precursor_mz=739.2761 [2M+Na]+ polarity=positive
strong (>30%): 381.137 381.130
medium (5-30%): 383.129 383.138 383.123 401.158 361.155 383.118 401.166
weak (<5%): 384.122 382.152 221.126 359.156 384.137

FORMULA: C20H23ClN2O2
SMILES: CCN(CC)C(=O)c1ccc(NC(=O)c2cccc(C)c2C)cc1Cl
INSTRUMENT: Bruker timsTOF Pro 2
COLLISION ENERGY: 60 eV
CCS: 276.2
